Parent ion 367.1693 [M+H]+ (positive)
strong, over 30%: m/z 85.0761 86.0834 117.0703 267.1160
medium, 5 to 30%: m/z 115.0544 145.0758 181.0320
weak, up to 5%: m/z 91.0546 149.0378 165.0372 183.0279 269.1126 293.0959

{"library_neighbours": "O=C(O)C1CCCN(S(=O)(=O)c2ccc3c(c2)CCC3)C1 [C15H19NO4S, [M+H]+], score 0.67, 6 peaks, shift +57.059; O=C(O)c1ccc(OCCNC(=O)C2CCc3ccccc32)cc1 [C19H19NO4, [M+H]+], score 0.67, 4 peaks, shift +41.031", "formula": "C18H26N2O4S", "rdbe": "7", "smiles": "CC(C)COC(=O)N1CCN(S(=O)(=O)c2ccc3c(c2)CCC3)CC1", "instrument": "Bruker timsTOF Pro 2", "collision_energy": "40 eV", "ccs": "187.6"}
